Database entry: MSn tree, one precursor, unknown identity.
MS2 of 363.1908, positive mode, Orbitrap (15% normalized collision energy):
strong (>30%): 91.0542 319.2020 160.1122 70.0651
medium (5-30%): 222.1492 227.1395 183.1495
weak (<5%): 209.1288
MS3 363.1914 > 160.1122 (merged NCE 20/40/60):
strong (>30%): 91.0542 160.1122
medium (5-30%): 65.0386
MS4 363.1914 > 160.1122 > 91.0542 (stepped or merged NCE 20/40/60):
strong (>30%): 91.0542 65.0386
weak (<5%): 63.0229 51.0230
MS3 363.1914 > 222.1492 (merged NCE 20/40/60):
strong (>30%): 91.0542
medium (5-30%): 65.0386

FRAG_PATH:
C19H27N2O5+ -(C8H13NO5)-> C11H14N+ -(C4H7N)-> C7H7+
ADDUCT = [M+H]+
FORMULA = C19H26N2O5
NAME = Prolylleucine
SMILES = CC(C)CC(NC(=O)C1CCCN1C(=O)OCc1ccccc1)C(=O)O
